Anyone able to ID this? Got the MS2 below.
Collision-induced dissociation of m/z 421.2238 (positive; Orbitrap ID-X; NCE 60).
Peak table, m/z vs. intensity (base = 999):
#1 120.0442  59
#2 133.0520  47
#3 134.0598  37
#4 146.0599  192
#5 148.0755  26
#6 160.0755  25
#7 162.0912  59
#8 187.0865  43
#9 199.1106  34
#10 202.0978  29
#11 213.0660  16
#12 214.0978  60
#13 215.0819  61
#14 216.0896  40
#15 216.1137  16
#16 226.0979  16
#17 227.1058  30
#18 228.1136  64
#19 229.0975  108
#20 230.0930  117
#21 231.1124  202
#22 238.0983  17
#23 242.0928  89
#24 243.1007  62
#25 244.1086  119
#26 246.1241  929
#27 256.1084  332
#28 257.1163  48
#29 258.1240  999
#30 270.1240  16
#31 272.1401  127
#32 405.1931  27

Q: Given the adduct [M+H]+, what is the neutral mass? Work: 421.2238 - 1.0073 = 420.2165 Da.
53 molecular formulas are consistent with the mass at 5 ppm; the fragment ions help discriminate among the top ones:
C17H28N10OS -0.7 ppm, 99%
C24H28N4O3 +0.9 ppm, 99%
C21H29FN4O4 -1.8 ppm, 100%
C19H29ClN8O +2.9 ppm, 99%
C18H29N8O2P +3.4 ppm, 99%
Fragment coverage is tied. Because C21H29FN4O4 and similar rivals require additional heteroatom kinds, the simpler C24H28N4O3 is chosen (+0.9 ppm; RDBE 13).
Annotated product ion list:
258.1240 C14H16N3O2+, loss of C10H13NO
256.1084 C14H14N3O2+, loss of C10H15NO
246.1241 C13H16N3O2+, loss of C11H13NO
231.1124 C13H15N2O2+, loss of C11H14N2O
146.0599 C9H8NO+, loss of C15H21N3O2
Classification: Organoheterocyclic compounds > Diazinanes > Piperazines
Compound: COc1cc2nc(C3CC3)nc(N3CCN(c4ccccc4OC)CC3)c2cc1OC; Formula: C24H28N4O3
